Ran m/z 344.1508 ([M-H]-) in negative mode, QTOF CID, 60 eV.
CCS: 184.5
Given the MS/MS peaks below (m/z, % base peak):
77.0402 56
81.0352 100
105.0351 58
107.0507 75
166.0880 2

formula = C19H23NO5
groups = carboxylic acid; tertiary amine; benzene ring; morpholine; furan
smiles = Cc1ccc(C2COCCN2Cc2ccc(OC(C)C(=O)O)cc2)o1
name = 2-(4-{[3-(5-methylfuran-2-yl)morpholin-4-yl]methyl}phenoxy)propanoic acid
